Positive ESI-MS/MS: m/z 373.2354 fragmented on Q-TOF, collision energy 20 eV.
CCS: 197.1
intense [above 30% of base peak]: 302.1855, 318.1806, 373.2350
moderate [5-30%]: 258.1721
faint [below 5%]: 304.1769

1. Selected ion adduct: [M+H]+
2. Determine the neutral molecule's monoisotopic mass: 372.2274
3. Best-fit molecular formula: C19H28N6O2
4. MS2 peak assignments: 318.1806 C15H22N6O2+; 304.1769 C15H22N5O2+; 258.1721 C14H20N5+
5. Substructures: tertiary amine; urea; pyrrolidine
6. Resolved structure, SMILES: C=CC(C)ONC(=O)N1CCc2nnc(N3CC4CN(C)CC4C3)cc2C1
